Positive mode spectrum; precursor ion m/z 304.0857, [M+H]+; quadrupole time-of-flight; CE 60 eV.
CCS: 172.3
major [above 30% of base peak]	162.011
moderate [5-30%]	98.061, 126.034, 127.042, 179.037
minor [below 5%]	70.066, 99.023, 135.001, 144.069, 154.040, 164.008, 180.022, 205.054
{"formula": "C15H14ClN3O2", "smiles": "O=C1CCCC(C(=O)Nc2ccc3ccc(Cl)cc3n2)N1"}
